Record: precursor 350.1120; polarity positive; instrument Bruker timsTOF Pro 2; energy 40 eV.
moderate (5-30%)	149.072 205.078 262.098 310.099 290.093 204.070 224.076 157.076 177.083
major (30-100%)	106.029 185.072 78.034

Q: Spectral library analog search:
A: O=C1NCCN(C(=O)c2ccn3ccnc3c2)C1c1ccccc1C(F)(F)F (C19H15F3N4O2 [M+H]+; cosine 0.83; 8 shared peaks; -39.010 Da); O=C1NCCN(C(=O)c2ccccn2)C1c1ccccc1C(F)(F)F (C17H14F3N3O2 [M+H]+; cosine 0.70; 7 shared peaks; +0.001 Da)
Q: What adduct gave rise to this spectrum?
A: [M+H]+
Q: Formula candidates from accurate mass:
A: C9H16ClF4N7O (+1.8 ppm), C15H19F3NO3P (-2.1 ppm), C17H14F3N3O2 (+2.6 ppm), C12H23ClF2NO4P (+7.4 ppm), C10H19F3N3O5P (+9.4 ppm); 87 CHNOPSFCl formulas within 10 ppm
Q: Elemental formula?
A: C17H14F3N3O2
Q: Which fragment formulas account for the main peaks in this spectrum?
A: 310.099 C17H13FN3O2+, 290.093 C17H12N3O2+, 205.078 C11H10FN2O+, 106.029 C6H4NO+, 78.034 C5H4N+
Q: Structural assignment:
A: n1cccc(C(=O)N2CCNC(=O)C2c2ccccc2C(F)(F)F)c1
Q: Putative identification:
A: 4-(pyridine-3-carbonyl)-3-[2-(trifluoromethyl)phenyl]piperazin-2-one
